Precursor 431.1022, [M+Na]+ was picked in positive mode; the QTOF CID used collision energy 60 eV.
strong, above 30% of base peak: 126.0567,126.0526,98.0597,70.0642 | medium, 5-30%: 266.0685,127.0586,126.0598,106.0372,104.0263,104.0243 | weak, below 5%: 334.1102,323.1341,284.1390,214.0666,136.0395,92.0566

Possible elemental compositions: C26H12N6 (+1.6 ppm), C22H17FN2O5 (+2.0 ppm), C17H23F3N2O2S2 (-5.7 ppm), C25H19ClF2O (+9.1 ppm); 212 CHNOPSFCl formulas within 10 ppm
Proposed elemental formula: C22H17FN2O5
Elemental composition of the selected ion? C22H17FN2NaO5+
Which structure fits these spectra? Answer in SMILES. O=C(OCCN1C(=O)CCC1=O)c1ccccc1-c1ncc(-c2ccc(F)cc2)o1
